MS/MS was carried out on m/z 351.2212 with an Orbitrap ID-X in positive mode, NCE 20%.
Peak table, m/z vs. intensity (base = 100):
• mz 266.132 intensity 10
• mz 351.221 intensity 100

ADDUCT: [M+H]+
NEUTRAL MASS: 350.2140
FORMULA: C18H30N4OS
FRAGMENTS: 266.132 C13H20N3OS+
NEUTRAL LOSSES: C5H11N (piperidine) to 266.132
SMILES: CC(C)(C)C(=O)N1CCN(c2nc(CN3CCCCC3)cs2)CC1
NAME: 2,2-DIMETHYL-1-(4-{4-[(PIPERIDIN-1-YL)METHYL]-1,3-THIAZOL-2-YL}PIPERAZIN-1-YL)PROPAN-1-ONE
